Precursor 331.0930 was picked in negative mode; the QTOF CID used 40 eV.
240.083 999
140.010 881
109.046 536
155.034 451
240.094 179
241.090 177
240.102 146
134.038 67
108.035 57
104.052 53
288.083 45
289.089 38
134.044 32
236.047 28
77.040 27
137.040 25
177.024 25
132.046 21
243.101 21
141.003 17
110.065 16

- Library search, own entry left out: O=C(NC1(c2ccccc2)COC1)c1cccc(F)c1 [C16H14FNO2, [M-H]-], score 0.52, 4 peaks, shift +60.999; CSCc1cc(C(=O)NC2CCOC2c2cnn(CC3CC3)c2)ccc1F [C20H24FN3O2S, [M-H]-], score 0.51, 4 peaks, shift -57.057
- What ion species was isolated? [M-H]-
- Monoisotopic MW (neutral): 332.0995
- what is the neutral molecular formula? C17H17FN2O2S
- Common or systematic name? 2-({4-fluoro-3-[(methylsulfanyl)methyl]phenyl}formamido)-2-phenylacetamide
- What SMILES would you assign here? CSCc1cc(C(=O)NC(C(N)=O)c2ccccc2)ccc1F
